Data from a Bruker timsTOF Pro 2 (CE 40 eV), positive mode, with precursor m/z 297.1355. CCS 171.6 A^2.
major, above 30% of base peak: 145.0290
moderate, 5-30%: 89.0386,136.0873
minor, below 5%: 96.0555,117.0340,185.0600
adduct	[M+H]+
formula	C16H16N4O2
groups	amide; benzene ring; furan
smiles	Cc1nnc(CNC(=O)c2coc3ccccc23)n1C1CC1
name	N-[(4-cyclopropyl-5-methyl-4H-1,2,4-triazol-3-yl)methyl]-1-benzofuran-3-carboxamide
